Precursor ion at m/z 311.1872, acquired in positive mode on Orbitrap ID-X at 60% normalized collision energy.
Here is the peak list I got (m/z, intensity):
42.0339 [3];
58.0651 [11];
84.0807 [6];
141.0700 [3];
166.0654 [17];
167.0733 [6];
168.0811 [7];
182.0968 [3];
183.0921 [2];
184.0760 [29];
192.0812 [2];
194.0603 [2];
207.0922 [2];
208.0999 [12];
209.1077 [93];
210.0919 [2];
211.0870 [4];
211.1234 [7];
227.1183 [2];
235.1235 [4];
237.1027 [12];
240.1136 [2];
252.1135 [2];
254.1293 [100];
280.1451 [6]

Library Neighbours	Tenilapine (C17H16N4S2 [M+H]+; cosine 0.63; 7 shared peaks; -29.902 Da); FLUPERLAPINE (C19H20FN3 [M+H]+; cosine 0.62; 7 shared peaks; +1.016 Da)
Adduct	[M+H]+
Formula	C18H22N4O
Precursor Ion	C18H23N4O+
Smiles	Cc1ccccc1-c1cc(N2CCN(C)CC2)ncc1C(N)=O
